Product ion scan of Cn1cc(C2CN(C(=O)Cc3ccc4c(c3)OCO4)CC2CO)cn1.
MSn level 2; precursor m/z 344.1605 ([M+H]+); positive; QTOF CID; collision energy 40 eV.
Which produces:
Ion at 77.0399, int. 2 (C6H5+)
Ion at 83.0614, int. 4 (C4H7N2+)
Ion at 95.0616, int. 8 (C5H7N2+)
Ion at 106.0661, int. 3 (C7H8N+)
Ion at 121.0769, int. 9 (C7H9N2+)
Ion at 135.0451, int. 100 (C8H7O2+)
Ion at 135.0927, int. 14 (C8H11N2+)
Ion at 147.0925, int. 11 (C9H11N2+)
Ion at 153.1030, int. 52 (C8H13N2O+)
Ion at 164.1192, int. 8 (C9H14N3+)
Ion at 165.1027, int. 3 (C9H13N2O+)
Ion at 182.1293, int. 23 (C9H16N3O+)
